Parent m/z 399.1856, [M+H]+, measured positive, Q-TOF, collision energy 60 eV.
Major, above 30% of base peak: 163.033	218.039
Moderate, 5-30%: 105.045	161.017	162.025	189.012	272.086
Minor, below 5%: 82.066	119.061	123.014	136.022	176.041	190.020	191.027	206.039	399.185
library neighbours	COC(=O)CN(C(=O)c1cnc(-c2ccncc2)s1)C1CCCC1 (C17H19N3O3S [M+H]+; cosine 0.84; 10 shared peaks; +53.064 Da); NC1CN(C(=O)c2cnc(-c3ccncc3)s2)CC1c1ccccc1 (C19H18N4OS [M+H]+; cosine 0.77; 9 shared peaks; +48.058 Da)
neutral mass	398.1776
formula	C21H26N4O2S
fragments	218.039 C10H8N3OS+, 163.033 C8H7N2S+, 162.025 C8H6N2S+, 161.017 C8H5N2S+, 105.045 C6H5N2+
smiles	O=C(CC1CCCC1)NC1CCN(C(=O)c2cnc(-c3ccncc3)s2)CC1
name	2-cyclopentyl-N-{1-[2-(pyridin-4-yl)-1,3-thiazole-5-carbonyl]piperidin-4-yl}acetamide
